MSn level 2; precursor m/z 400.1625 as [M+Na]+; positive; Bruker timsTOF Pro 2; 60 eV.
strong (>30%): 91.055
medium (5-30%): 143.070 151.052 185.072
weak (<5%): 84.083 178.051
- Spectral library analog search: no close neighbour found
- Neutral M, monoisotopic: 377.1739
- Which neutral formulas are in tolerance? C22H23N3O3 (-1.8 ppm), C15H28F4NO3P (-2.7 ppm), C17H26F3N3OS (-4.2 ppm), C18H19N9O (+5.4 ppm); 71 CHNOPSFCl formulas within 10 ppm
- Formula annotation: C22H23N3O3
- Exercise: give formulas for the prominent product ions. 91.055 C7H7+, 84.083 C5H10N+
- What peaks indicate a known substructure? 91.055 = benzyl/tropylium
- What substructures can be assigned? carboxylic acid; secondary amine; benzene ring; pyrazole
- What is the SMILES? O=C(O)C1(CNCc2cn(Cc3ccccc3)nc2-c2ccccc2)COC1
